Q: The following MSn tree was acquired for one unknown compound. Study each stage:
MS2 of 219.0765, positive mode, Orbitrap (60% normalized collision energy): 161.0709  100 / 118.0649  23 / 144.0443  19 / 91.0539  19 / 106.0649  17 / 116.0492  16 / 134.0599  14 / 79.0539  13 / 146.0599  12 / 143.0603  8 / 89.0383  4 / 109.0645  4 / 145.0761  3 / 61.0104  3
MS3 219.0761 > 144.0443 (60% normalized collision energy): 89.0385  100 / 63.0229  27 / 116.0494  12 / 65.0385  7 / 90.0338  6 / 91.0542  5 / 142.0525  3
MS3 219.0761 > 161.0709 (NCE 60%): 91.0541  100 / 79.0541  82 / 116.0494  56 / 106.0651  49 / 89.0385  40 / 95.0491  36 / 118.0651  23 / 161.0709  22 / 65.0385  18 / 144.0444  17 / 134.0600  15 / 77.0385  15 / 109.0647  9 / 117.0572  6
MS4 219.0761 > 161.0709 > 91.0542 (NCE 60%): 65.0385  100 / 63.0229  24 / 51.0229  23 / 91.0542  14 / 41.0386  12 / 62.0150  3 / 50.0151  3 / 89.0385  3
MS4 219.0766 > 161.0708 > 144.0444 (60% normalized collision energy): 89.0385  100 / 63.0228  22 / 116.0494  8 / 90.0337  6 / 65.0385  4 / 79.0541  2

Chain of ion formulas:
C11H11N2O3+ -(C2H5NO2)-> C9H6NO+
C11H11N2O3+ -(C2H2O2)-> C9H9N2O+ -(H3N)-> C9H6NO+
What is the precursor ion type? [M+H]+. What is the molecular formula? C11H10N2O3. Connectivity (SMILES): Cc1cccc2c(=O)n(CC(=O)O)cnc12.
